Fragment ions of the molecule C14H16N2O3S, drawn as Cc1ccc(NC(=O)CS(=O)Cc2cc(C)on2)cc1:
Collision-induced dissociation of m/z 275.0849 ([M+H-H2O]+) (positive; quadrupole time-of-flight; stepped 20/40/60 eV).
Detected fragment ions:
- Major (above 30% of base peak): 146.061 [C9H8NO+]
- Moderate (5-30%): 91.054 [C7H7+]	117.058 [C8H7N+]	118.065 [C8H8N+]	201.102
- Minor (below 5%): 116.050 [C8H6N+]	128.017 [C5H6NOS+]	148.076 [C9H10NO+]
